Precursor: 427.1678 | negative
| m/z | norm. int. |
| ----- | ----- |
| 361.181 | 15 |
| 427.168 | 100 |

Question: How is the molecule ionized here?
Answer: [M+Cl]-
Question: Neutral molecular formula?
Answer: C22H29FO5
Question: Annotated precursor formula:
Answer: C22H29ClFO5-
Question: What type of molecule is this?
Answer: Lipids and lipid-like molecules > Steroids and steroid derivatives > Hydroxysteroids
Question: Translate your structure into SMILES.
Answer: CC1CC2C3CCC4=CC(=O)C=CC4(C)C3(F)C(O)CC2(C)C1(O)C(=O)CO
Question: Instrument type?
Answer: Orbitrap ID-X
Question: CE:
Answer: NCE 20%
